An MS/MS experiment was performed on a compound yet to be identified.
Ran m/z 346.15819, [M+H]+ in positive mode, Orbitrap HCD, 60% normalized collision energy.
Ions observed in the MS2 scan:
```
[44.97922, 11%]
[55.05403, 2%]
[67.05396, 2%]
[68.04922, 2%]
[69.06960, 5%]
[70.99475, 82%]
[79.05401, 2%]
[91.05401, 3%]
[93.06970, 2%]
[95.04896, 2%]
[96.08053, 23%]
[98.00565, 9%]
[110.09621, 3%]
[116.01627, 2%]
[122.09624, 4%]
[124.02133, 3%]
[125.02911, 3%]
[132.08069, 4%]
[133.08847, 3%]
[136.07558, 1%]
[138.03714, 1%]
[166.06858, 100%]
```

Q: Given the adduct [M+H]+, what is the neutral mass? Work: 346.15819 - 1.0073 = 345.1509 Da.
Mass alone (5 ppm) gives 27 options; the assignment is C18H23N3O2S, error -0.5 ppm, RDBE 9.
Peak-by-peak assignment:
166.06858 C9H12NS+, loss of C9H12N2O2
132.08069 C9H10N+, loss of C9H14N2O2S
122.09624 C8H12N+, loss of C10H12N2O2S
98.00565 C4H4NS+, loss of C14H20N2O2
96.08053 C6H10N+, loss of C12H14N2O2S
91.05401 C7H7+, loss of C11H17N3O2S
69.06960 C5H9+, loss of C13H15N3O2S
Which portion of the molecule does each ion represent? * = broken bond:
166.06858 *Cc1csc(C2CCCC2)n1
98.00565 *Cc1csc(*)n1
91.05401 *C(*)(C1CC1)C1CC1
69.06960 *C1CCCC1
The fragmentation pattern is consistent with O=C1NC(C2CC2)(C2CC2)C(=O)N1Cc1csc(C2CCCC2)n1, formula C18H23N3O2S.
